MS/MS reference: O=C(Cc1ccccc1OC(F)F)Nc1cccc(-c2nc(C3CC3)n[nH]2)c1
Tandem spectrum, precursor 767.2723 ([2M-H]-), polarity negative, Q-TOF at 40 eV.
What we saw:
30-100%:
383.1328 [C20H17F2N4O2-]
5-30%:
225.0778 [C12H9N4O-],315.1259
0-5%:
183.0267 [C9H5F2O2-],333.1354 [C19H17N4O2-]
